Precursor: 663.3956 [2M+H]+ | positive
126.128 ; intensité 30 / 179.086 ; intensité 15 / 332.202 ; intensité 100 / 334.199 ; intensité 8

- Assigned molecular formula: C15H29N3O3S
- Which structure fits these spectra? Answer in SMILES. CS(=O)(=O)N1CCC(CNC(=O)C(N)CC2CCCCC2)C1
- Common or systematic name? 2-amino-3-cyclohexyl-N-[(1-methanesulfonylpyrrolidin-3-yl)methyl]propanamide
- Which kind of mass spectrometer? Bruker timsTOF Pro 2
- Energy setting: 20/40/60 eV combined
- CCS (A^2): 253.5
